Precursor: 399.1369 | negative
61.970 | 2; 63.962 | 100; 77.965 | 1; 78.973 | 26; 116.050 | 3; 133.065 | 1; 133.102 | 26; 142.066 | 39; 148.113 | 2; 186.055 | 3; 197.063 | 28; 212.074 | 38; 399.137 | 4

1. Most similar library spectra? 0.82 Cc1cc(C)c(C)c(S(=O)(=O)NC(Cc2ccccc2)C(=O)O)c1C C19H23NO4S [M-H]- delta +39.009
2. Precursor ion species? [M-H]-
3. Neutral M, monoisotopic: 400.1457
4. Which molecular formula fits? C21H24N2O4S
5. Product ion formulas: 212.074 C10H14NO2S-, 197.063 C10H13O2S-, 186.055 C11H8NO2-, 142.066 C10H8N-, 133.102 C10H13-, 78.973 HNO2S-, 63.962 O2S-
6. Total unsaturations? 11
7. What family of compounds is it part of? Benzenesulfonamides
8. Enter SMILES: Cc1cc(C)c(C)c(S(=O)(=O)NC(Cc2c[nH]c3ccccc23)C(=O)O)c1C
9. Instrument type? Orbitrap ID-X, MSn scans merged into one pseudo-MS2
10. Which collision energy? merged NCE 20/30/40/60
